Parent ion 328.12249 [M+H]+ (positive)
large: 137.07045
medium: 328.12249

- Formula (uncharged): C16H17N5OS
- Product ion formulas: 137.07045 C7H9N2O+
- Structure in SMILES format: Cc1nn(C)c(C)c1C(=O)NCc1nccnc1-c1ccsc1
- Instrument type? Orbitrap ID-X
- CE: NCE 15%
